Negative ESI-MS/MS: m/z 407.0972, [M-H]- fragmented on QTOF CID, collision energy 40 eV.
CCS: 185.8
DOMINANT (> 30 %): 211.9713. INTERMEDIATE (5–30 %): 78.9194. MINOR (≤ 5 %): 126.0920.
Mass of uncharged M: 408.1049
Molecular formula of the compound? C19H25BrN2O3
Note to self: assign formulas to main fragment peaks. 211.9713 C8H7BrNO-; 78.9194 Br-
Annotated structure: CC(CC(=O)N1CCOc2c(Br)cccc21)NC(=O)C1CCCCC1
